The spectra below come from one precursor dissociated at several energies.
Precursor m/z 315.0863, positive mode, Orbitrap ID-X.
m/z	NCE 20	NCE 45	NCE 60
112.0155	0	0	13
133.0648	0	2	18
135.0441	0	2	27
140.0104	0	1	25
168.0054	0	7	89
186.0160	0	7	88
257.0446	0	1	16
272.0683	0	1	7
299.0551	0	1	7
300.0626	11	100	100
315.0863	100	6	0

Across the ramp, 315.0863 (C17H15O6+) is the base peak at the low end and 300.0626 (C16H12O6+) at the high end.
Question: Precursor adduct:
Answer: [M+H]+
Question: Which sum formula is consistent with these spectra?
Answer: C17H14O6
Question: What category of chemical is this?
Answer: Phenylpropanoids and polyketides / Flavonoids
Question: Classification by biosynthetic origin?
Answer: Shikimates and Phenylpropanoids > Flavonoids > Flavones
Question: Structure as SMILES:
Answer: COc1ccc(-c2cc(=O)c3c(O)c(OC)c(O)cc3o2)cc1
Question: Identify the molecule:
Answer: Pectolinarigenin
Question: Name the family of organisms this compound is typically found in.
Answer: Asteraceae
